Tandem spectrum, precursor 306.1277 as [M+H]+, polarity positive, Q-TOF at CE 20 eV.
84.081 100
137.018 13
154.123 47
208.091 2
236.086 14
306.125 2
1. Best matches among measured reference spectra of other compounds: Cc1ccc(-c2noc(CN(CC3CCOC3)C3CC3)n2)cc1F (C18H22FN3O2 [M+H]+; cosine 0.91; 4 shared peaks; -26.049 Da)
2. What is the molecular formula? C15H19N3O2S
3. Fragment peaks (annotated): 236.086 C11H14N3OS+, 154.123 C9H16NO+, 137.018 C6H5N2S+, 84.081 C5H10N+
4. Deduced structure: c1cc(-c2noc(CN(CC3CCOC3)C3CC3)n2)cs1
